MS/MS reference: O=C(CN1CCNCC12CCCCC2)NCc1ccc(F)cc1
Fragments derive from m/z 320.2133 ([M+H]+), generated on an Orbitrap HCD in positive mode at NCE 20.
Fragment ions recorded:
{"Mz": [138.128, 167.154, 195.149, 209.108, 226.135, 320.213],
 "y": [8.0, 9.6, 4.6, 9.4, 6.2, 100.0]}
